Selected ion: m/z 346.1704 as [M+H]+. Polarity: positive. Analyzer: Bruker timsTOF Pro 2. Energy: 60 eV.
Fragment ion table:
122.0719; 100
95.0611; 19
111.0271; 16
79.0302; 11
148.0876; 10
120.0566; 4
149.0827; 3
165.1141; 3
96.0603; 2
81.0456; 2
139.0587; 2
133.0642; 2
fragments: 122.0719 C6H8N3+, 111.0271 C6H7S+, 95.0611 C5H7N2+
formula: C17H23N5OS
rdbe: 9
groups: urea; piperazine; thiophene
smiles: Cc1ccc(CC(C)NC(=O)N2CCN(c3cnccn3)CC2)s1
